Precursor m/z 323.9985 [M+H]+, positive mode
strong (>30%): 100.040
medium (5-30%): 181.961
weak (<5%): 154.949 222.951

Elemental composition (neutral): C12H10BrN3O3
What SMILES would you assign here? c1ccc(-c2noc(CN3CCOC3=O)n2)cc1Br
Instrument: Bruker timsTOF Pro 2
Collision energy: 40 eV
Collision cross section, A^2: 163.6
